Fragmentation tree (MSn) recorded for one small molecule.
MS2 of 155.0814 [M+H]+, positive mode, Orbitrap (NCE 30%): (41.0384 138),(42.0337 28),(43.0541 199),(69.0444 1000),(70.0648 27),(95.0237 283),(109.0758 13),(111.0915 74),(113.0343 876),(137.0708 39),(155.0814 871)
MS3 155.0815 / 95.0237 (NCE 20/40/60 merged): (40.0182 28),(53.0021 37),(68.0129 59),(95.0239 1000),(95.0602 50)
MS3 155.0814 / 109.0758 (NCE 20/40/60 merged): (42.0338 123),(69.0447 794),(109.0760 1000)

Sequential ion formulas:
C7H11N2O2+, minus C3H8O gives C4H3N2O+
C7H11N2O2+, minus CH2O2 gives C6H9N2+
{"formula": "C7H10N2O2", "smiles": "CC(C)c1[nH]ncc1C(=O)O"}
